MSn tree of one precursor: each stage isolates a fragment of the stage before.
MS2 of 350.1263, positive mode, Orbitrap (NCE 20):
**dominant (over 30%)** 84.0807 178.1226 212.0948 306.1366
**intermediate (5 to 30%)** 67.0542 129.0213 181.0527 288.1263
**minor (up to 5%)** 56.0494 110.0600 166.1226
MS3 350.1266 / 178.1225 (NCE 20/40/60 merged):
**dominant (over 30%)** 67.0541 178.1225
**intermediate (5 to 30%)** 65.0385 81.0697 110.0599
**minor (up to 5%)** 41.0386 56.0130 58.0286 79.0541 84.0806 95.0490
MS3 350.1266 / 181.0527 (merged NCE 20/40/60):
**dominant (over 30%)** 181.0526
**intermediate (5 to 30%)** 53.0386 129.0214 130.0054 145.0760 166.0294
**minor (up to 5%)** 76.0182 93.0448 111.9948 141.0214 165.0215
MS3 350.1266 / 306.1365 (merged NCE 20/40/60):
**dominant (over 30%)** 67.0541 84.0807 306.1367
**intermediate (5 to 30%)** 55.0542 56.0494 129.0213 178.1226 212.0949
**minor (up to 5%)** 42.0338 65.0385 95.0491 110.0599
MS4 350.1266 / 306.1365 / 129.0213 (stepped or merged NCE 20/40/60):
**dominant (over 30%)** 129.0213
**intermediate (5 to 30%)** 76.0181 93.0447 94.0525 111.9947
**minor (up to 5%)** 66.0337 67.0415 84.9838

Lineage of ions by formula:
C17H21ClN3O3+, minus C6H5ClN2O2 gives C11H16NO+
C17H21ClN3O3+, minus C8H11NO3 gives C9H10ClN2+
C17H21ClN3O3+, minus CO2 gives C16H21ClN3O+, minus C11H15NO gives C5H6ClN2+
ADDUCT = [M+H]+
FORMULA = C17H20ClN3O3
SMILES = O=C(O)C1(C(=O)N2CCC(Nc3ncccc3Cl)CC2)CC=CC1
